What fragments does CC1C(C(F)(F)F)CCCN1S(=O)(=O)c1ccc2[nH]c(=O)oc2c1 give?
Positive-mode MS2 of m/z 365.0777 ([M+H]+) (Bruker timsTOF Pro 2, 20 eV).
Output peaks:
Strong: m/z 168.100 [C7H13F3N+]; 197.986 [C7H4NO4S+]; 365.078 [C14H16F3N2O4S+]
Medium: m/z 128.087 [C7H11FN+]; 134.024 [C7H4NO2+]; 152.069 [C6H9F3N+]; 166.084 [C7H11F3N+]; 199.983
Weak: m/z 150.020
Collision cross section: 173.7
